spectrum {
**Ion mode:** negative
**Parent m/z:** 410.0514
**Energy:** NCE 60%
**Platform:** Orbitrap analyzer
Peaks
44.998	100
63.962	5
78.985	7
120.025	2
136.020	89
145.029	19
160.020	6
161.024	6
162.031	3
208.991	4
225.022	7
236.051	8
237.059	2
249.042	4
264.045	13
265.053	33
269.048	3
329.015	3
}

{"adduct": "[M+HCOO]-", "formula": "C17H13F2NO4S", "groups": "alcohol; nitrile; benzene ring; aryl fluoride", "name": "HIF-2alpha-IN-2", "smiles": "c1(Oc2cc(F)cc(C#N)c2)ccc(S(C)(=O)=O)c2c1CC(F)C2O"}
